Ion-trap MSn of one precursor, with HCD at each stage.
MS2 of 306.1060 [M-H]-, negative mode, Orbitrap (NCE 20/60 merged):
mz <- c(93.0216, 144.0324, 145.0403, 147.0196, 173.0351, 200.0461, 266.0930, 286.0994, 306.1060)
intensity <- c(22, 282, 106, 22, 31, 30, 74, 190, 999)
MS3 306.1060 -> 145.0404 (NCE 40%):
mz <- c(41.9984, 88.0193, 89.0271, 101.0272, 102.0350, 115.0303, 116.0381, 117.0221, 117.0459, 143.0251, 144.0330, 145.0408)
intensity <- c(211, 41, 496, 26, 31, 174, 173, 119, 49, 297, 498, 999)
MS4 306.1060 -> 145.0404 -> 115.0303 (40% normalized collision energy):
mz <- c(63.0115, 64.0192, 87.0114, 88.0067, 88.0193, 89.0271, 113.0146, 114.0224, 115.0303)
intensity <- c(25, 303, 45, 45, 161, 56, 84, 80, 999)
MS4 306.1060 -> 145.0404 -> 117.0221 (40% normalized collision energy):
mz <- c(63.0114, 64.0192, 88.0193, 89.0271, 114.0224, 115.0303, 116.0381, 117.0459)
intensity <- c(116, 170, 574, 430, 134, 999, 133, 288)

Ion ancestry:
C15H14F2N3O2- -(C7H9F2NO)-> C8H5N2O- -(CH2O)-> C7H3N2-
C15H14F2N3O2- -(C7H9F2NO)-> C8H5N2O- -(CH2N)-> C7H3NO-
1. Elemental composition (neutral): C15H15F2N3O2
2. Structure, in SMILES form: c1cc2c(=O)[nH]cnc2cc1C(=O)N1CCC(C(F)F)CC1
